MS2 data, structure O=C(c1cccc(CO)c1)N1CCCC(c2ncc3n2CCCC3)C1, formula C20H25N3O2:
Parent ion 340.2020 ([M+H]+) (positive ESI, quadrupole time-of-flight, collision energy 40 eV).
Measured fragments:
<peaks>
135.045 : 100 C8H7O2+
340.202 : 42 C20H26N3O2+
189.139 : 14 C12H17N2+
89.039 : 11 C7H5+
107.050 : 7 C7H7O+
322.192 : 5 C20H24N3O+
204.150 : 5 C12H18N3+
119.050 : 3 C8H7O+
187.124 : 3 C12H15N2+
149.108 : 2 C9H13N2+
</peaks>
